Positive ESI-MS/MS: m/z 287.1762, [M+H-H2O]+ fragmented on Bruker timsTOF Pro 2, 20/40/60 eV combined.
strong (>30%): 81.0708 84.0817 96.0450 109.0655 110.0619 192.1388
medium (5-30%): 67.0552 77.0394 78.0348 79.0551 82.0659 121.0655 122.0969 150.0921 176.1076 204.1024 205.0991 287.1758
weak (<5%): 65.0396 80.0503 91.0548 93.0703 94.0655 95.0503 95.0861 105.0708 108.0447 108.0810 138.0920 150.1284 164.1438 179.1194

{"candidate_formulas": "C17H24N2O3 (+2.6 ppm), C10H21FN8O2 (+7.7 ppm), C12H22F2N6O (-9.3 ppm); 15 CHNOPSFCl formulas within 10 ppm", "formula": "C17H24N2O3", "precursor_ion": "C17H23N2O2+", "diagnostic_ions": "84.0817 = tetrahydropyridinium (piperidine type)", "smiles": "CC(O)(CC(=O)N1CCC(Oc2ccccn2)CC1)C1CC1"}
